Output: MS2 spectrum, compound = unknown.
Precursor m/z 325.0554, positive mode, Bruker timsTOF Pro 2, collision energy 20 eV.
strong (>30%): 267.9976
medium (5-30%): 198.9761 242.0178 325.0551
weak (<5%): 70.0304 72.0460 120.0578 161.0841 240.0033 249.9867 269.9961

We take [M+H]+, so the intact neutral weighs 325.0554 - 1.0073 = 324.0481 Da.
Elemental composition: C14H17BrN2O2, +2.4 ppm, RDBE 7.
How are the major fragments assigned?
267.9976 C11H11BrNO2+, loss of C3H7N
242.0178 C10H13BrNO+, loss of C4H5NO
240.0033 C10H11BrNO+, loss of C4H7NO
198.9761 C8H8BrO+, loss of C6H10N2O
72.0460 C3H6NO+, loss of C11H12BrNO
Fragment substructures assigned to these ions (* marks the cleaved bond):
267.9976 *C(=O)N1CCOC(c2ccccc2Br)C1
242.0178 *N1CCOC(c2ccccc2Br)C1
240.0033 *N1CCOC(c2ccccc2Br)C1
It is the C14H17BrN2O2 compound drawn as O=C(NC1CC1)N1CCOC(c2ccccc2Br)C1.
